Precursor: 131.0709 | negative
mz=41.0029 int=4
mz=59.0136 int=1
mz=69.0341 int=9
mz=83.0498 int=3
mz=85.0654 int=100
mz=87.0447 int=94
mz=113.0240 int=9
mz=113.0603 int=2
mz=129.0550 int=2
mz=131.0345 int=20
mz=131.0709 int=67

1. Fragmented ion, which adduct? [M-H]-
2. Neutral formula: C6H12O3
3. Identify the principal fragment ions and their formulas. 87.0447 C4H7O2-; 85.0654 C5H9O-; 69.0341 C4H5O-; 41.0029 C2HO-
4. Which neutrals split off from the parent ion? CH2O2 (formic acid (or H2O + CO)) to 85.0654
5. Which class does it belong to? Fatty Acyls / Fatty acids and conjugates
6. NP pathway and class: Fatty acids; Fatty Acids and Conjugates
7. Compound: 2-hydroxyhexanoic acid
8. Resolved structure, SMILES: C(CCC)C(O)C(=O)O
9. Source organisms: Aloe africana
10. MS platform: Orbitrap ID-X
11. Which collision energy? NCE 20/30/60 merged
